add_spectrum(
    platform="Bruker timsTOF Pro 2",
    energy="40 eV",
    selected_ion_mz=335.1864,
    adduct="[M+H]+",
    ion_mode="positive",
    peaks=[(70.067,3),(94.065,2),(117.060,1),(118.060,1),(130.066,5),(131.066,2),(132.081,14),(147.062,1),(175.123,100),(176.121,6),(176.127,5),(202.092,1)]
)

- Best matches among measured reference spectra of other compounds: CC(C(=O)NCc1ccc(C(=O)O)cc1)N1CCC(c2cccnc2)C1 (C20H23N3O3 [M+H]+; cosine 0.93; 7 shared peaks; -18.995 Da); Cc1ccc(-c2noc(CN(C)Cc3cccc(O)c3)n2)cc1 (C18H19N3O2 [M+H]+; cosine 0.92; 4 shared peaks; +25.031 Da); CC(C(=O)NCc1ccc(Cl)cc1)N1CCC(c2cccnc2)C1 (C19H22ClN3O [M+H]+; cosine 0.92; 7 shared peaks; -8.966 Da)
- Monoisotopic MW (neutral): 334.1794
- Formulas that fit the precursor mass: C20H22N4O (-0.7 ppm), C12H26N6O3S (+1.2 ppm), C16H28ClFN2O2 (-9.6 ppm); 31 CHNOPSFCl formulas within 10 ppm
- Formula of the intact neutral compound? C20H22N4O
- Peak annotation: 175.123 C11H15N2+; 132.081 C9H10N+; 130.066 C9H8N+
- Annotated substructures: tertiary amine, benzene ring, pyridine, piperidine, pyrimidine
- Name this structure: 3-methyl-2-{[4-(pyridin-4-yl)piperidin-1-yl]methyl}-3,4-dihydroquinazolin-4-one
- Deduced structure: Cn1c(CN2CCC(c3ccncc3)CC2)nc2ccccc2c1=O
